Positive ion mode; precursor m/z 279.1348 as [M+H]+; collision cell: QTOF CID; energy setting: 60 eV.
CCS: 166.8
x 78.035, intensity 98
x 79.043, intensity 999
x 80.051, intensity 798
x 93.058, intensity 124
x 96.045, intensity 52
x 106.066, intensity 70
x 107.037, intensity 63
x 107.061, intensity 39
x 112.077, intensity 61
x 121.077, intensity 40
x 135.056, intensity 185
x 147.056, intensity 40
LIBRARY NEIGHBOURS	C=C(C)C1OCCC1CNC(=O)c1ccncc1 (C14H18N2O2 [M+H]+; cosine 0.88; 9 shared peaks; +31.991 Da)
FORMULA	C14H18N2O4
FRAGMENTS	135.056 C7H7N2O+; 112.077 C6H10NO+; 107.037 C6H5NO+; 106.066 C7H8N+; 93.058 C6H7N+; 80.051 C5H6N+; 79.043 C5H5N+; 78.035 C5H4N+
SMILES	O=C(O)CCN(CC1CCCO1)C(=O)c1ccncc1
NAME	3-{N-[(oxolan-2-yl)methyl]-1-(pyridin-4-yl)formamido}propanoic acid
